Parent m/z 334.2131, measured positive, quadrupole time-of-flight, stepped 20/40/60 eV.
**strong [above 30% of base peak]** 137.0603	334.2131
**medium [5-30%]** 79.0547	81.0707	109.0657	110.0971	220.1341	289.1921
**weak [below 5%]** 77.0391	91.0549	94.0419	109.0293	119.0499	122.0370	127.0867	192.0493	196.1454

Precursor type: [M+H]+. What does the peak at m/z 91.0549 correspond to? C7H7+. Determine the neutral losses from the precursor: CH3NO (formamide (or NH3 + CO)) to 289.1921. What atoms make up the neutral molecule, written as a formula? C18H27N3O3. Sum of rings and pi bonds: 7. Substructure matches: amide; tertiary amine; piperidine; pyrrolidine; furan. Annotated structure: CC(C)c1occc1C(=O)N1CCC(N2CCCC2C(N)=O)CC1.
